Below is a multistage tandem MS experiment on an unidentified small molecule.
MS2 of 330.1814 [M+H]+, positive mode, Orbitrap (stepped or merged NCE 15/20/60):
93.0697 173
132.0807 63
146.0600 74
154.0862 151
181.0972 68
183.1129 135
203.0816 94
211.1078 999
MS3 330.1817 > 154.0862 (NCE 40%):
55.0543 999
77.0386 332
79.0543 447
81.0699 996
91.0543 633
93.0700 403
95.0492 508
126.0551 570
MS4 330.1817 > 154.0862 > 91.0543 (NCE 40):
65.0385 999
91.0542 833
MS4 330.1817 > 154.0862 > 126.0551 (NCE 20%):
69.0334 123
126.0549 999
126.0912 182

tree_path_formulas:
C18H24N3O3+ -(C10H12N2O)-> C8H12NO2+ -(CH5NO2)-> C7H7+
C18H24N3O3+ -(C10H12N2O)-> C8H12NO2+ -(C2H4)-> C6H8NO2+
Which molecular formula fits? C18H23N3O3
Structure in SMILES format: O=C(NCC(=O)N1CCc2ccccc21)N1CCC2(CCO2)CC1
